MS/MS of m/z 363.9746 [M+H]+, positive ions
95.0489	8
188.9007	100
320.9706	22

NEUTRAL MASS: 362.9677
FORMULA: C14H10BrN3O2S
FRAGMENTS: 188.9007 C5H2BrOS+
RDBE: 11
SMILES: c1cc(C)ccc1-c1nnc(NC(=O)c2ccc(Br)s2)o1
NAME: KKL-10
INSTRUMENT: Orbitrap ID-X
COLLISION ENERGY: 20% (normalized)
